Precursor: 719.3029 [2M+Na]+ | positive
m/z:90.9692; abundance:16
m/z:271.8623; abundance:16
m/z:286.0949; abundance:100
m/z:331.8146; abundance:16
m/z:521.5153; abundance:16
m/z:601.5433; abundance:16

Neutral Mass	348.1586
Formula	C20H20N4O2
Precursor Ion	C40H40N8NaO4+
Smiles	CNC(=O)C1CN(Cc2ccn(-c3ccccc3)n2)c2ccccc2O1
Name	N-methyl-4-[(1-phenyl-1H-pyrazol-3-yl)methyl]-3,4-dihydro-2H-1,4-benzoxazine-2-carboxamide
Instrument	Bruker timsTOF Pro 2
Collision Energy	60 eV
